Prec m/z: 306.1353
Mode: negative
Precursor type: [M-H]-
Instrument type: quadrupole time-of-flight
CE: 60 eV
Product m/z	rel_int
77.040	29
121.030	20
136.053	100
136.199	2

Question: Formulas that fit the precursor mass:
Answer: C13H22FNO6 (-1.8 ppm), C16H21NO5 (+2.0 ppm), C14H23F2NO2S (+2.7 ppm), C17H22FNOS (+6.4 ppm), C9H21F4N5S (-9.1 ppm); 24 CHNOPSFCl formulas within 10 ppm
Question: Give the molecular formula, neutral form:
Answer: C16H21NO5
Question: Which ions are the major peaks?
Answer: 136.053 C8H8O2-; 121.030 C7H5O2-; 77.040 C6H5-
Question: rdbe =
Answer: 7
Question: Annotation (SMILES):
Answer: COc1cc(C(=O)NC(CC(=O)O)C2CC2)cc(OC)c1C
